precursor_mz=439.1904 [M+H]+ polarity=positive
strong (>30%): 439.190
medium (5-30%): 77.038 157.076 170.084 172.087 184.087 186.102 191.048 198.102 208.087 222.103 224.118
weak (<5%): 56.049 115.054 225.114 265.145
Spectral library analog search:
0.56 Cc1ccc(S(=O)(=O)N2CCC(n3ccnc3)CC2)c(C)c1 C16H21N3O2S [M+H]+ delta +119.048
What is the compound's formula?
C22H26N6O2S
Annotated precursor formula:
C22H27N6O2S+
Main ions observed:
224.118 C14H14N3+, 222.103 C14H12N3+, 208.087 C13H10N3+
Can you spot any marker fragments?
77.038 = phenyl
Write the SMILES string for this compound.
CCn1cc(S(=O)(=O)N2CC3CN(c4ccc(-c5ccccc5)nn4)CC3C2)nc1C
Instrument:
Orbitrap ID-X, MSn scans merged into one pseudo-MS2
Collision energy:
stepped or merged NCE 20/40/60
